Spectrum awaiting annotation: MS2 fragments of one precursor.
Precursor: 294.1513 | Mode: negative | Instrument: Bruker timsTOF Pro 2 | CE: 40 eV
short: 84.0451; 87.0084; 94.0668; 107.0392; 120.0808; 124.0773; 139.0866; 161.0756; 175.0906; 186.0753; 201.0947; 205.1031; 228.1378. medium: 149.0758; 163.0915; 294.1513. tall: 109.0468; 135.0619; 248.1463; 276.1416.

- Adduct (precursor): [M-H]-
- Uncharged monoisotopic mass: 295.1584
- State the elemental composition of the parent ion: C16H21FNO3-
- What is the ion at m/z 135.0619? C9H8F-
- Elemental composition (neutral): C16H22FNO3
- What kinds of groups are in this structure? carboxylic acid, alcohol, tertiary amine, benzene ring, piperidine, aryl fluoride
- Resolved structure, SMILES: CC(O)(CN1CCC(Cc2ccc(F)cc2)CC1)C(=O)O
